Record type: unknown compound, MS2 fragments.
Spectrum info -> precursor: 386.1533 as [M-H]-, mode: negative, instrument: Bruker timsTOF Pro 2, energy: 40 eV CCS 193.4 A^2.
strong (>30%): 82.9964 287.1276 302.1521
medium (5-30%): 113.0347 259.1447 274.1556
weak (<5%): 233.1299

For [M-H]- the neutral molecule weighs 386.1533 + 1.0073 = 387.1606.
There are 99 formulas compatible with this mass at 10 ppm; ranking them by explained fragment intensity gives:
C17H23F2N3O5 0.0 ppm, 100%
C20H25N3O3S -2.8 ppm, 100%
C10H20F3N9O4 +4.0 ppm, 100%
C16H21N9OS +4.1 ppm, 100%
Both C20H25N3O3S and C17H23F2N3O5 account for the product ions equally. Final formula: C20H25N3O3S (-2.8 ppm, RDBE 10).
Diagnostic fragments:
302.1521 C16H20N3O3-, loss of C4H4S
287.1276 C15H17N3O3-, loss of C5H7S
274.1556 C15H20N3O2-, loss of C5H4OS
259.1447 C15H19N2O2-, loss of C5H5NOS
82.9964 C4H3S-, loss of C16H21N3O3
Candidate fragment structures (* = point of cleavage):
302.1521 *C(=O)NC(C)C(=O)NC1CCN(c2ccccc2OC)CC1
274.1556 *NC(C)C(=O)NC1CCN(c2ccccc2OC)CC1
259.1447 *C(C)C(=O)NC1CCN(c2ccccc2OC)CC1
82.9964 *c1cccs1
Structure: COc1ccccc1N1CCC(NC(=O)C(C)NC(=O)c2cccs2)CC1 (C20H25N3O3S).
